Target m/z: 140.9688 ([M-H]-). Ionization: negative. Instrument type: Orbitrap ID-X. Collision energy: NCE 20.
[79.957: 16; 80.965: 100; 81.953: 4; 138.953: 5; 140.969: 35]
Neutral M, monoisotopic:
141.9758
Molecular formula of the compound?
C2H6O3S2
MS2 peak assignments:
80.965 HO3S-; 79.957 O3S-
Is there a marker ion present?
79.957 = SO3 radical anion
Compound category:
Organic acids and derivatives > Organic sulfonic acids and derivatives > Organosulfonic acids and derivatives
Structure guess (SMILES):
O=S(=O)(O)CCS
Chemical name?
2-Mercaptoethanesulfonic acid
